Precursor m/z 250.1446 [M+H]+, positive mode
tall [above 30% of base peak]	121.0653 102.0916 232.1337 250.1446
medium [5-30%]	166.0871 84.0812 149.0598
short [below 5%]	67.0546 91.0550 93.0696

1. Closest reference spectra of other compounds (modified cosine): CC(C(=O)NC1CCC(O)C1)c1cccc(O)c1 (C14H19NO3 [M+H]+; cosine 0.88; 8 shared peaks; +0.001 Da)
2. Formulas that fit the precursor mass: C7H19N7OS (+0.6 ppm), C11H20FNO4 (-1.3 ppm), C14H19NO3 (+3.3 ppm), C12H21F2NS (+4.2 ppm), C12H16FN5 (-6.6 ppm); 8 CHNOPSFCl formulas within 10 ppm
3. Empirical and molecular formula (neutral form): C14H19NO3
4. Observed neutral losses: H2O (water) to 232.1337
5. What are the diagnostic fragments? 91.0550 = benzyl/tropylium
6. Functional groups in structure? amide; alcohol; methoxy; benzene ring
7. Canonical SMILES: COc1ccccc1CC(=O)NC1CCC(O)C1
8. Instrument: Bruker timsTOF Pro 2
9. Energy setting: 20 eV
10. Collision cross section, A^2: 157.4
